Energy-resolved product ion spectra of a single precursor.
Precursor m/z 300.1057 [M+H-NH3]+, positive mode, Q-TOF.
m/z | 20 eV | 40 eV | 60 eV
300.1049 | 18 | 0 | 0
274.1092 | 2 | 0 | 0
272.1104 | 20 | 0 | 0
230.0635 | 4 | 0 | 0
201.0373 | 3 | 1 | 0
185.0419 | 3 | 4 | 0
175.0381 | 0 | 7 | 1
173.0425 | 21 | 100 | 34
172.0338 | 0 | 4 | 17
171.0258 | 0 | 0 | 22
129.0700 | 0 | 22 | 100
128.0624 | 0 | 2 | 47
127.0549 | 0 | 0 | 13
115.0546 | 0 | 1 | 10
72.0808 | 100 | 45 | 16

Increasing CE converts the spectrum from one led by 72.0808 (C4H10N+) to one led by 129.0700 (C10H9+).
Q: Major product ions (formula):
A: 272.1104 C16H18NOS+, 173.0425 C11H9S+, 172.0338 C11H8S+, 171.0258 C11H7S+, 129.0700 C10H9+, 128.0624 C10H8+, 127.0549 C10H7+, 72.0808 C4H10N+
Q: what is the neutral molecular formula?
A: C17H20N2O2S
Q: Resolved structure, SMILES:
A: C(Sc1ccc2ccccc2c1)C(=O)N(CC(N)=O)C(C)C
